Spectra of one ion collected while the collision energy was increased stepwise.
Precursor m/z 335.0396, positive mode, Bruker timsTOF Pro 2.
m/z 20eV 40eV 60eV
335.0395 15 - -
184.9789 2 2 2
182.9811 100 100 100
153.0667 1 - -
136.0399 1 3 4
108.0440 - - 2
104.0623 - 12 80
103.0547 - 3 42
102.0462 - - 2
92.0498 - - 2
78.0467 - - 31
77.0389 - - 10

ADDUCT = [M+H]+
FORMULA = C15H15BrN2O2
SMILES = Brc1ccc(CNC(=O)c2c[nH]c(C)cc2=O)c(C)c1
